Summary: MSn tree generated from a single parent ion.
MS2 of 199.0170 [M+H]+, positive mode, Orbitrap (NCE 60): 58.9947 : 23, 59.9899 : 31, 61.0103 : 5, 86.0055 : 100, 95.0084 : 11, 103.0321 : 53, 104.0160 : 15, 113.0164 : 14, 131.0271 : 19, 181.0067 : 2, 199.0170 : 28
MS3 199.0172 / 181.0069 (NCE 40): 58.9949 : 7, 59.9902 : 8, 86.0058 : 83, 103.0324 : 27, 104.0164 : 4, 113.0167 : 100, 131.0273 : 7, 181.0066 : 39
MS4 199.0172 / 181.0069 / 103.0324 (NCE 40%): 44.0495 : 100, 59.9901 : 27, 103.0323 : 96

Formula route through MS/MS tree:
C7H7N2O3S+, minus H2O gives C7H5N2O2S+
Formula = C7H6N2O3S
Smiles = O=C(O)c1cnc2n(c1=O)CCS2
